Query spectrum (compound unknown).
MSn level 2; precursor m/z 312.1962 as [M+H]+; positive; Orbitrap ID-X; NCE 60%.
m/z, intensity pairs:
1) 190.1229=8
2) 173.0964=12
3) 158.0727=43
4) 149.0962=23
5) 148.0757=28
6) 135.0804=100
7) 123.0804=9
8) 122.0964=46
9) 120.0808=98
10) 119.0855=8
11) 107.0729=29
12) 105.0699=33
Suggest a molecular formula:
C20H25NO2
Top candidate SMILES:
COc1ccc(CCCC(=O)Nc2cc(C)ccc2C)cc1C
Structure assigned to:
N-(2,5-dimethylphenyl)-4-(4-methoxy-3-methylphenyl)butanamide
